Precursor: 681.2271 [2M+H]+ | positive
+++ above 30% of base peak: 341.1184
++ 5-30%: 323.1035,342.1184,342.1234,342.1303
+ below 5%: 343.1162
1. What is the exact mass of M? 340.1093
2. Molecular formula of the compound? C15H20N2O5S
3. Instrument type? Bruker timsTOF Pro 2
4. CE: 20 eV
5. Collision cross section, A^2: 230.9
